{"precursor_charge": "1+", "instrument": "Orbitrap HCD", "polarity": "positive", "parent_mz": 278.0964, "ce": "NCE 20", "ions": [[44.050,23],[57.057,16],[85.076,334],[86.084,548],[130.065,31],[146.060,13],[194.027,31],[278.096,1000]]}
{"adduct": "[M+H]+", "fragments": "194.027 C9H8NO2S+, 130.065 C9H8N+, 86.084 C4H10N2+, 85.076 C4H9N2+", "formula": "C13H15N3O2S", "rdbe": "8", "class": "Organoheterocyclic compounds / Isoquinolines and derivatives", "smiles": "O=S(=O)(c1cccc2cnccc12)N1CCNCC1", "name": "C-1"}
